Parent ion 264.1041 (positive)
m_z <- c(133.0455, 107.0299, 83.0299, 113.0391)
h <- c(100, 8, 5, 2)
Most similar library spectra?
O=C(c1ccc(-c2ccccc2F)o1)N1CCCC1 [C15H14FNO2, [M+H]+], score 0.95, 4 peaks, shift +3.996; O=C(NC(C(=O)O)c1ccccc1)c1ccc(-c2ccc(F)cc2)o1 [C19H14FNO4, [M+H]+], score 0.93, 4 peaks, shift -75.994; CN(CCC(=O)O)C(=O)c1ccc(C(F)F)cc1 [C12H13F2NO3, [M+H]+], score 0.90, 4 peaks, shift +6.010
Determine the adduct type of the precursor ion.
[M+H]+
Chemical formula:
C14H14FNO3
Q: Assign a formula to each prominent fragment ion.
133.0455 C9H6F+
Candidate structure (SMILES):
c1cc(-c2ccccc2F)oc1C(=O)NC(C)CO
Library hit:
5-(2-fluorophenyl)-N-(1-hydroxypropan-2-yl)furan-2-carboxamide
Instrument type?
Bruker timsTOF Pro 2
Energy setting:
60 eV
